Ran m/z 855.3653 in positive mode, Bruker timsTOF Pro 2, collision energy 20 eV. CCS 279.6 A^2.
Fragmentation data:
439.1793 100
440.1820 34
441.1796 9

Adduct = [2M+Na]+
Formula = C21H28N4O3S
Precursor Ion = C42H56N8NaO6S2+
